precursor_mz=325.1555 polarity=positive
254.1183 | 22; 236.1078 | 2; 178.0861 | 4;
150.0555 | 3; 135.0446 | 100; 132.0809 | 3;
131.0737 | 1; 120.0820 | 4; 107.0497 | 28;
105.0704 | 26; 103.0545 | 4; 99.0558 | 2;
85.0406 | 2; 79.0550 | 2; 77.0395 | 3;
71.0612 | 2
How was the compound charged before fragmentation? [M+H]+. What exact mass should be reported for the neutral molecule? 324.1474. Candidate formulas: C12H20N8OS (+0.4 ppm), C19H20N2O3 (+2.6 ppm), C18H25ClO3 (-3.1 ppm), C13H21N6O2P (+5.7 ppm), C19H20F4 (-5.8 ppm); 43 CHNOPSFCl formulas within 10 ppm. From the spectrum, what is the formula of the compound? C19H20N2O3. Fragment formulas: 254.1183 C16H16NO2+; 178.0861 C10H12NO2+; 135.0446 C8H7O2+; 107.0497 C7H7O+; 105.0704 C8H9+. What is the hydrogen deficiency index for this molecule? 11. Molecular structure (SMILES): Cc1ccccc1C1C(=O)NCCN1Cc1ccc(C(=O)O)cc1. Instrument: Bruker timsTOF Pro 2. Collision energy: 40 eV. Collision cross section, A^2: 180.4.
